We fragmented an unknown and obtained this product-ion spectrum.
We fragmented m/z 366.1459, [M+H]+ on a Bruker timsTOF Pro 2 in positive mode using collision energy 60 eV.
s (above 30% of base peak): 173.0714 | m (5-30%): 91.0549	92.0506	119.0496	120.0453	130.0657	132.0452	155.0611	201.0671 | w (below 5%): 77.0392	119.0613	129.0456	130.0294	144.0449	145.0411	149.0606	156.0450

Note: [M+H]+ assumed; M = 366.1459 - 1.0073 = 365.1386 Da.
Accurate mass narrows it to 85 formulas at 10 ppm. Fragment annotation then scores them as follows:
C17H20FN3O5 -0.2 ppm, 100%
C13H19N9O2S +1.0 ppm, 100%
C20H19N3O4 +2.9 ppm, 100%
C18H16FN7O -3.9 ppm, 98%
C10H17F2N9O4 +4.0 ppm, 96%
Parsimony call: C20H19N3O4 (+2.9 ppm, RDBE 13) beats C17H20FN3O5, which covers the fragments equally but needs more heteroatom kinds.
Subformula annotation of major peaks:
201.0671 C11H9N2O2+, loss of C9H11NO2
173.0714 C10H9N2O+, loss of C10H11NO3
155.0611 C10H7N2+, loss of C10H13NO4
149.0606 C9H9O2+, loss of C11H11N3O2
132.0452 C8H6NO+, loss of C12H14N2O3
130.0657 C9H8N+, loss of C11H12N2O4
120.0453 C7H6NO+, loss of C13H14N2O3
119.0496 C8H7O+, loss of C12H13N3O3
91.0549 C7H7+, loss of C13H13N3O4; benzyl/tropylium
Annotation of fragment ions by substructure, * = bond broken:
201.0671 *C(=O)CCc1nc2ccccc2c(=O)[nH]1
173.0714 *CCc1nc2ccccc2c(=O)[nH]1
149.0606 *CCc1ccc2c(c1)OCO2
Best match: N(CCc1ccc2c(c1)OCO2)C(=O)CCc1nc2ccccc2c(=O)[nH]1 [C20H19N3O4]
